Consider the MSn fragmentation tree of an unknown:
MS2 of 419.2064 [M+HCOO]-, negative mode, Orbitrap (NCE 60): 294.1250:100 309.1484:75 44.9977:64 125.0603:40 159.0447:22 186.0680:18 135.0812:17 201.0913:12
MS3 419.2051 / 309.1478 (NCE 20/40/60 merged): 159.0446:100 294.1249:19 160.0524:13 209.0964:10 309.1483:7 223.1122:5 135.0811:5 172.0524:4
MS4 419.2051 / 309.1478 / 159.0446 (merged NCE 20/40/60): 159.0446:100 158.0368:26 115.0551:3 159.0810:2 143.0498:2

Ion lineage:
C23H31O7-, minus C3H10O4 gives C20H21O3-, minus C10H14O gives C10H7O2-
formula	C22H30O5
class	Steroids and steroid derivatives / Hydroxysteroids
smiles	CC1CC2C(C(O)CC3(C)C2CCC3(O)C(=O)CO)C2(C)C=CC(=O)C=C12
name	methylprednisolone
